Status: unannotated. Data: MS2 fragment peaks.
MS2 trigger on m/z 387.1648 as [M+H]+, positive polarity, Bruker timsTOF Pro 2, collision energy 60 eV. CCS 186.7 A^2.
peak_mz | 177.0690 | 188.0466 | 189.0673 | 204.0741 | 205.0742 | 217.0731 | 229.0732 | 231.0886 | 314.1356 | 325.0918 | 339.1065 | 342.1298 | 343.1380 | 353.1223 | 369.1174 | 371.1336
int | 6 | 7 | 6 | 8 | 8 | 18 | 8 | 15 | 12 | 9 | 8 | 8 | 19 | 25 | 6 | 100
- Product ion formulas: 371.1336 C16H18F3N4O3+; 353.1223 C16H16F3N4O2+; 343.1380 C15H18F3N4O2+; 339.1065 C15H14F3N4O2+; 325.0918 C14H12F3N4O2+
- What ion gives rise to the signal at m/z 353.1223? C16H16F3N4O2+
- Formula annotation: C17H21F3N4O3
- Detected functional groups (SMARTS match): alcohol; methoxy; aniline nitrogen; benzene ring; piperidine; pyrimidine; trifluoromethyl
- Annotated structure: COc1cc2nc(N3CCC(C(F)(F)F)C(CO)C3)nc(N)c2cc1OC
